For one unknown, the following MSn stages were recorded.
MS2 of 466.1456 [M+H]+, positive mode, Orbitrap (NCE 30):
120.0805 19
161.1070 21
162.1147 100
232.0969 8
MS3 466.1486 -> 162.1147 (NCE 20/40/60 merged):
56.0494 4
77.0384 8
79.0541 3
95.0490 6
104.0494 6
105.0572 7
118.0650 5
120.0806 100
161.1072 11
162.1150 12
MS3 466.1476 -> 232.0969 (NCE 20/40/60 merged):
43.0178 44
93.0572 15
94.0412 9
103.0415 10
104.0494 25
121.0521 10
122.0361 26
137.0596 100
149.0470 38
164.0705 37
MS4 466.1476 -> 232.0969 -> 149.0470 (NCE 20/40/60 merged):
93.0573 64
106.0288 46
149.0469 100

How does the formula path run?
C21H28N3O5S2+ -(C11H14NO5S2)-> C10H14N2+
{"formula": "C21H27N3O5S2", "smiles": "O(C)c1ccc(N2CCCCS2(=O)=O)cc1S(=O)(=O)N1CCN(c2ccccc2)CC1"}
